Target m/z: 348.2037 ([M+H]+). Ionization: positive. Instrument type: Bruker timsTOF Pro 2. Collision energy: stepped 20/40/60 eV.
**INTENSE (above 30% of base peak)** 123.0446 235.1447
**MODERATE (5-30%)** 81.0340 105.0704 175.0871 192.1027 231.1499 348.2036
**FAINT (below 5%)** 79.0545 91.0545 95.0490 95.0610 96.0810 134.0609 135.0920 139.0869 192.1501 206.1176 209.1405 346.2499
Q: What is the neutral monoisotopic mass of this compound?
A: 347.1957
Q: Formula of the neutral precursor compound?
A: C17H25N5O3
Q: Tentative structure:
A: Cc1cc(C(=O)NC2CCN(Cc3nc(N(C)C)no3)CC2)c(C)o1
